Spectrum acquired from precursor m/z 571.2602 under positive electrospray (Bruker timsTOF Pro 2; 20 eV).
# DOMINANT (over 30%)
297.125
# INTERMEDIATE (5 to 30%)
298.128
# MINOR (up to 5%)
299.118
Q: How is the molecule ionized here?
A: [2M+Na]+
Q: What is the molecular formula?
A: C12H22N2O3S
